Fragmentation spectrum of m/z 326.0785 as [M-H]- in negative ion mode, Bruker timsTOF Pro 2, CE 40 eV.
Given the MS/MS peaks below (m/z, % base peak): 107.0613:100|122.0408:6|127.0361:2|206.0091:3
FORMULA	C14H15F2N3O2S
SMILES	Cc1nccnc1CCNS(=O)(=O)c1ccc(C(F)F)cc1
NAME	4-(difluoromethyl)-N-[2-(3-methylpyrazin-2-yl)ethyl]benzene-1-sulfonamide
